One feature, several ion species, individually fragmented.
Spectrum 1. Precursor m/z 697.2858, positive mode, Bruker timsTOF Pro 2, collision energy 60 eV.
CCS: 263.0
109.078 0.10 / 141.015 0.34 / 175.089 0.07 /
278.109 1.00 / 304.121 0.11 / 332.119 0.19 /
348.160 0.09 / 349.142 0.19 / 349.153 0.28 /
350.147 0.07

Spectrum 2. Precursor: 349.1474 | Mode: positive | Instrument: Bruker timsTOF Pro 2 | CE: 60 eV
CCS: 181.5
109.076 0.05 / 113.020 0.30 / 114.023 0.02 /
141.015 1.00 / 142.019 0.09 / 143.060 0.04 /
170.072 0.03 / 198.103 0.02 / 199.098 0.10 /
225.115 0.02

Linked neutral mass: 348.1393 from 697.2858 as [2M+H]+; 348.1401 from 349.1474 as [M+H]+
Formula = C17H18F2N4O2
Fragments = from the [M+H]+ precursor, 143.060 C9H7N2+, 141.015 C7H3F2O+, 113.020 C6H3F2+, 109.076 C6H9N2+
Smiles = Cc1c(C2CN(C(=O)c3c(F)cccc3F)CC2C(N)=O)cnn1C
Name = (3R,4S)-1-(2,6-difluorobenzoyl)-4-(1,5-dimethyl-1H-pyrazol-4-yl)pyrrolidine-3-carboxamide
